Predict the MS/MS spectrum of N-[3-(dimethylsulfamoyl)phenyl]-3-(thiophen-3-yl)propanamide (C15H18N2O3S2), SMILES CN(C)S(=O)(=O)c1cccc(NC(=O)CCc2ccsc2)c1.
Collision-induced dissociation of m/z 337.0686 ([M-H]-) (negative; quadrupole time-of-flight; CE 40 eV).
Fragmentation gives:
- above 30% of base peak: 229.0568 [C13H11NOS-]
- 5-30%: 91.0427 [C6H5N-], 96.0040 [C5H4S-], 111.0276 [C6H7S-], 118.0307 [C7H4NO-], 155.0046 [C6H5NO2S-], 184.0776, 199.0541 [C8H11N2O2S-], 228.0485 [C13H10NOS-], 337.0688 [C15H17N2O3S2-]
- below 5%: 90.0347 [C6H4N-], 108.0125 [C2H6NO2S-], 109.0117 [C6H5S-], 137.0064 [C7H5OS-]
